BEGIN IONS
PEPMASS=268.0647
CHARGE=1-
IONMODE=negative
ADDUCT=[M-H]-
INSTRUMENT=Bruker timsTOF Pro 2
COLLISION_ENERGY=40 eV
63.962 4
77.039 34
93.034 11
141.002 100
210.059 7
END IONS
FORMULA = C12H15NO4S
FRAGMENTS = 141.002 C6H5O2S-; 93.034 C6H5O-; 77.039 C6H5-
RDBE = 6
SMILES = O=C(O)CN(CC1CC1)S(=O)(=O)c1ccccc1
